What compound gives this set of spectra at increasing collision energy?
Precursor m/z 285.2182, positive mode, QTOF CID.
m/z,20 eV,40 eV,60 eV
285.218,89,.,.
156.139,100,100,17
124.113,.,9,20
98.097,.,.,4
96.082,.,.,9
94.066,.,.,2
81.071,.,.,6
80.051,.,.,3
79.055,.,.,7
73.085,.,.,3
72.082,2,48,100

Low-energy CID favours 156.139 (C9H18NO+), whereas high-energy CID favours 72.082 (C4H10N+).
Question: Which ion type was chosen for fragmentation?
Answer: [M+H]+
Question: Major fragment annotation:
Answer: 156.139 C9H18NO+; 124.113 C8H14N+; 72.082 C4H10N+
Question: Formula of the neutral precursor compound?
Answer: C15H28N2O3
Question: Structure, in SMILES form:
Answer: COCC1CCCN(C(C)C(=O)NCC2CCCO2)C1
